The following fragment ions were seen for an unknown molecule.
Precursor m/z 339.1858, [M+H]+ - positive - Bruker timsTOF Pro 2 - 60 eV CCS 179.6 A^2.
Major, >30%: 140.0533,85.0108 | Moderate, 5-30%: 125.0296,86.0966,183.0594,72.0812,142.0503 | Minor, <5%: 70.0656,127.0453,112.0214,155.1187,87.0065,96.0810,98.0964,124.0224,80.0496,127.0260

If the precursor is [M+H]+, then M = 339.1858 - 1.0073 = 338.1785 Da.
Accurate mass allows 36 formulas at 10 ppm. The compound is C16H26N4O2S (+2.6 ppm, 6 rings plus double bonds).
Fragment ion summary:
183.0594 C8H11N2OS+, loss of C8H16N2O
140.0533 C7H10NS+, loss of C9H17N3O2
127.0453 C6H9NS+, loss of C10H18N3O2
125.0296 C6H7NS+, loss of C10H20N3O2
86.0966 C5H12N+, loss of C11H15N3O2S
72.0812 C4H10N+, loss of C12H17N3O2S
70.0656 C4H8N+, loss of C12H19N3O2S
Substructure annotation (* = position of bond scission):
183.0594 *C(=O)NCCc1csc(CC)n1
140.0533 *CCc1csc(CC)n1
127.0453 *Cc1csc(CC)n1
125.0296 *Cc1csc(CC)n1
Assigned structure CCCN1CCCN(C(=O)NCCc2csc(CC)n2)CC1=O; molecular formula C16H26N4O2S.
